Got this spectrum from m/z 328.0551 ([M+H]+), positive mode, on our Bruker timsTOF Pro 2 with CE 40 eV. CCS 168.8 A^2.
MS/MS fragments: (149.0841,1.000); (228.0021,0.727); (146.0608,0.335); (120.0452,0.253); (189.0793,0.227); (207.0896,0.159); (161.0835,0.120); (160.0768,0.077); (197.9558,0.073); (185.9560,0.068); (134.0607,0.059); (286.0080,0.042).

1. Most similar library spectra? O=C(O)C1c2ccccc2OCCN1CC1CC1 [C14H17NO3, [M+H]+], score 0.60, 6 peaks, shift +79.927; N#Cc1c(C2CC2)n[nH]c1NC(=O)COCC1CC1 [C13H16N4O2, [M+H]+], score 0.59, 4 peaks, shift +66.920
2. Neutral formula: C14H18BrNO3
3. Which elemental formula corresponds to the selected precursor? C14H19BrNO3+
4. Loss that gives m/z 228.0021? C5H8O2
5. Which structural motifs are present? amide, benzene ring, aryl bromide
6. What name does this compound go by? 1-(7-bromo-2-methyl-3,4-dihydro-2H-1,4-benzoxazin-4-yl)-2-(propan-2-yloxy)ethan-1-one
7. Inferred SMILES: CC(C)OCC(=O)N1CC(C)Oc2cc(Br)ccc21
